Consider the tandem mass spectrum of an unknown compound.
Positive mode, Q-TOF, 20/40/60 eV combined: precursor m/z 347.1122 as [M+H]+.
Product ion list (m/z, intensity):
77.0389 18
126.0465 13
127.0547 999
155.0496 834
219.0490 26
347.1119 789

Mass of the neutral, [M+H]+ basis: 347.1122 - 1.0073 = 346.1049 Da
Mass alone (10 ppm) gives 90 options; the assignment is C17H13F3N4O, error +2.2 ppm, RDBE 12.
Interpretation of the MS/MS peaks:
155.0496 C11H7O+, loss of C6H7F3N4
127.0547 C10H7+, loss of C7H7F3N4O
Substructures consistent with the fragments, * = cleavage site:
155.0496 *C(=O)c1ccc2ccccc2c1
127.0547 *c1ccc2ccccc2c1
All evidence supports C17H13F3N4O with the connectivity O=C(c1ccc2ccccc2c1)N1CCn2c(nnc2C(F)(F)F)C1.
